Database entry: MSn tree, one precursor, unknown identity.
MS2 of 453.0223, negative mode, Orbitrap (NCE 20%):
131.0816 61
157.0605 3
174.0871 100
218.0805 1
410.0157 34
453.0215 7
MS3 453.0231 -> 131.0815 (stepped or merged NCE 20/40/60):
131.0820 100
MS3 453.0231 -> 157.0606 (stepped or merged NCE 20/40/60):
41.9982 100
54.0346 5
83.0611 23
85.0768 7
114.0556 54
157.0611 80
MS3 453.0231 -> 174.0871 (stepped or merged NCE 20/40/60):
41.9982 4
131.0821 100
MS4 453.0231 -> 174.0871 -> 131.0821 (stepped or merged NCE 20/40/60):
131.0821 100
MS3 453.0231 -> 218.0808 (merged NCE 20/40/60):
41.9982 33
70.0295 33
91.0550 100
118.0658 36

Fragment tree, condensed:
C17H18BrN4O4S- -(C11H6BrNOS)-> C6H12N3O3- -(CHNO)-> C5H11N2O2-
ADDUCT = [M-H]-
FORMULA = C17H19BrN4O4S
SMILES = NC(=O)NCCCC(NC(=O)Cc1csc(-c2cccc(Br)c2)n1)C(=O)O
